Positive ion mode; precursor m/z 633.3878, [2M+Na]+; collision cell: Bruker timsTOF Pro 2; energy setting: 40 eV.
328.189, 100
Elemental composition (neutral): C18H27NO3
What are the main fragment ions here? 328.189 C18H27NNaO3+
